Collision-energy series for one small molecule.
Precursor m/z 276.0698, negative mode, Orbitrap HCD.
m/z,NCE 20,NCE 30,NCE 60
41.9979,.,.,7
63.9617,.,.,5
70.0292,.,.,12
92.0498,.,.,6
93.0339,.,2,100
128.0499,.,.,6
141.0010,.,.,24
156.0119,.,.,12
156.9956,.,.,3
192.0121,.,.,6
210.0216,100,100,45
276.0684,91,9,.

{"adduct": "[M-H]-", "formula": "C14H15NO3S", "smiles": "O=C(NS(=O)(=O)c1ccccc1)C1CC2C=CC1C2"}
